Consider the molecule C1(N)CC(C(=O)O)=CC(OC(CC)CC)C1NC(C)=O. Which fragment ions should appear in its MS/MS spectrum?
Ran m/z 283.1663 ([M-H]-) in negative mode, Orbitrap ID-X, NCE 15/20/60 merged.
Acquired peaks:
strong (>30%): 58.0294 [C2H4NO-] 92.0501 [C6H6N-] 136.0400 [C7H6NO2-] 151.0872 [C8H11N2O-] 195.0767 [C9H11N2O3-] 207.1017 [C12H15O3-] 224.1285 [C12H18NO3-] 283.1650 [C14H23N2O4-]
